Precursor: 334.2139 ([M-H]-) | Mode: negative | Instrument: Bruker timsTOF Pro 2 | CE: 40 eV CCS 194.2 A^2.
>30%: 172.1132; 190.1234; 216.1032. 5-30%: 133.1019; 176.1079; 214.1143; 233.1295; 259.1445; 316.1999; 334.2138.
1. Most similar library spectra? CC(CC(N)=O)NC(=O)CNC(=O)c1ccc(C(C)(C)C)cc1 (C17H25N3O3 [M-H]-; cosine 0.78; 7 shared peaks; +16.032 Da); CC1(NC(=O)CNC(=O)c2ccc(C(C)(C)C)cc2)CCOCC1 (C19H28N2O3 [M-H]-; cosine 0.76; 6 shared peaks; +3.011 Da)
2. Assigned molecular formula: C18H29N3O3
3. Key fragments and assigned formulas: 316.1999 C18H26N3O2-, 259.1445 C15H19N2O2-, 233.1295 C13H17N2O2-, 216.1032 C13H14NO2-, 190.1234 C12H16NO-, 176.1079 C11H14NO-, 172.1132 C12H14N-, 133.1019 C10H13-
4. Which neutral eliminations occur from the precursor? H2O (water) to 316.1999
5. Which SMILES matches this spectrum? CN(C)CC(CO)NC(=O)CNC(=O)c1ccc(C(C)(C)C)cc1
